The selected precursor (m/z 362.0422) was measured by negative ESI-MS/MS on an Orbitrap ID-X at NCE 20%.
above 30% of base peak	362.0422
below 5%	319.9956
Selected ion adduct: [M-H]-. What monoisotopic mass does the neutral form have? 363.0495. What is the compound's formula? C15H15BrFN5. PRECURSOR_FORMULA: C15H14BrFN5-. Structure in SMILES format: Cc1nc(-c2cnc(-c3ccc(Br)cc3F)[nH]2)n(C(C)C)n1.
